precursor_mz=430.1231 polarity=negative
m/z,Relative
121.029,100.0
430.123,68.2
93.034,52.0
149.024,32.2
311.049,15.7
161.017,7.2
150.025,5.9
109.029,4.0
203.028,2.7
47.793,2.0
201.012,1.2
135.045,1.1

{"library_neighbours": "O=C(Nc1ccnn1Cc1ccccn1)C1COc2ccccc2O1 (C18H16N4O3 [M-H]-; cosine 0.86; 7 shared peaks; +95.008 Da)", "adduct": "[M-H]-", "formula": "C24H21N3O3S", "smiles": "C(c1ccccc1)N1CCc2c(sc(NC(=O)C3COc4ccccc4O3)c2C#N)C1", "instrument": "Orbitrap ID-X", "collision_energy": "stepped or merged NCE 20/45/60"}
